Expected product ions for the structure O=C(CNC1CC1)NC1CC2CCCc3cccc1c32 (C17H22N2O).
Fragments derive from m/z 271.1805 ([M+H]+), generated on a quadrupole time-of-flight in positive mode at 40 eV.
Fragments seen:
70.0663 23 C4H8N+
115.0537 119 C9H7+
116.0612 65 C9H8+
128.0622 85 C10H8+
129.0708 933 C10H9+
142.0796 229 C11H10+
157.1015 999 C12H13+
158.0983 22 C11H12N+
Ion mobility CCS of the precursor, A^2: 174.4
